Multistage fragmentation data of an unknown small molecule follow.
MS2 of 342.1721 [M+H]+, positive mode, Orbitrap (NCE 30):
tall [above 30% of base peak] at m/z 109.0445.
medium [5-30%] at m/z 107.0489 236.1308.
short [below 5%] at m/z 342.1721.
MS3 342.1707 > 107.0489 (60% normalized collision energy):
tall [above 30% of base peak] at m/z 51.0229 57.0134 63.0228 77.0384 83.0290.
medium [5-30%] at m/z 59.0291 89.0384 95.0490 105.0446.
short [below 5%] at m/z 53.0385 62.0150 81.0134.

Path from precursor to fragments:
C18H21FN5O+ -(C11H14FN5)-> C7H7O+
Predicted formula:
C18H20FN5O
Structure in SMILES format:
CCCn1nnnc1NCc1ccccc1OCc1ccc(F)cc1
